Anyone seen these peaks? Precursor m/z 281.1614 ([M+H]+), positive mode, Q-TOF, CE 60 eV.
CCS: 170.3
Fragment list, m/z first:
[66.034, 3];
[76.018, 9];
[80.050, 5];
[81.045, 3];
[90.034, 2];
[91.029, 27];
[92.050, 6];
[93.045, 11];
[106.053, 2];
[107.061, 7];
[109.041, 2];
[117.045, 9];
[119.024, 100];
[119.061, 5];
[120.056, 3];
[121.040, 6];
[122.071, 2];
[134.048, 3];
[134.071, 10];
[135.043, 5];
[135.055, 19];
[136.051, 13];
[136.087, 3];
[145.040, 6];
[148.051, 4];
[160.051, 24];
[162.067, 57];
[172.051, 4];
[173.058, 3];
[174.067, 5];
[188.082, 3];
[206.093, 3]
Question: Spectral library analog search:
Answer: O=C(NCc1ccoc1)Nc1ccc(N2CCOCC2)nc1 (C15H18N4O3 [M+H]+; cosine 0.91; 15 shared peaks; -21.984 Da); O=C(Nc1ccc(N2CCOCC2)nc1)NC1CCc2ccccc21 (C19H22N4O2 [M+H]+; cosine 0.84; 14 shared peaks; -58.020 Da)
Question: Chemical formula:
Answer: C13H20N4O3
Question: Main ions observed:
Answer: 162.067 C8H8N3O+; 119.024 C6H3N2O+; 91.029 C5H3N2+
Question: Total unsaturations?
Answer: 6
Question: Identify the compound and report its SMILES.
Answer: CC(O)CNC(=O)Nc1ccc(N2CCOCC2)nc1
